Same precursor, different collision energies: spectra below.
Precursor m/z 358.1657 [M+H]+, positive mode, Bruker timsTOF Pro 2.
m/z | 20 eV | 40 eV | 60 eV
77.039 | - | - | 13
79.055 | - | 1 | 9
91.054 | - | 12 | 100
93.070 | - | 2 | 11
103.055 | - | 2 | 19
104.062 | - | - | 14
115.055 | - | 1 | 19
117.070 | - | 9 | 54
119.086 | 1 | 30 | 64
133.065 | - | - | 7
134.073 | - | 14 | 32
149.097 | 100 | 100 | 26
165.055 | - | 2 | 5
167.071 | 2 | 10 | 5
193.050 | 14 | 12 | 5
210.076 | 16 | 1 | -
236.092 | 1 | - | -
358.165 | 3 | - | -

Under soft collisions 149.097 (C10H13O+) leads; under hard collisions 91.054 (C7H7+) leads.
1. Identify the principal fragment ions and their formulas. 210.076 C10H12NO4+, 193.050 C10H9O4+, 167.071 C9H11O3+, 149.097 C10H13O+, 134.073 C9H10O+, 119.086 C9H11+, 117.070 C9H9+, 115.055 C9H7+
2. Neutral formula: C20H23NO5
3. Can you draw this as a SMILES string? O(C)c1ccc(C)cc1C(C)NC(=O)c1cc(OC)c2c(c1)OCCO2
